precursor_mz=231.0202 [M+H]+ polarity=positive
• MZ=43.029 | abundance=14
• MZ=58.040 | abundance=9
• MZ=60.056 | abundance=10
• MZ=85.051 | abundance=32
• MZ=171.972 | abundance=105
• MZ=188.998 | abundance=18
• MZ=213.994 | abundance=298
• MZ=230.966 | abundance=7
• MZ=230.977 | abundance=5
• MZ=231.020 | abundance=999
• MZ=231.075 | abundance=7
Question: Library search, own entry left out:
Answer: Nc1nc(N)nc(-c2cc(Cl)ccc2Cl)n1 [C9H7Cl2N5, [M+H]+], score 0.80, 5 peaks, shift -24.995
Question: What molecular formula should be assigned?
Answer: C8H8Cl2N4
Question: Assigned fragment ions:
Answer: 213.994 C8H6Cl2N3+; 171.972 C7H4Cl2N+; 85.051 C2H5N4+
Question: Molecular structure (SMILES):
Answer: NC(N)=NN=Cc1cccc(Cl)c1Cl
Question: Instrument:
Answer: Orbitrap ID-X
Question: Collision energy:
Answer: 20% (normalized)
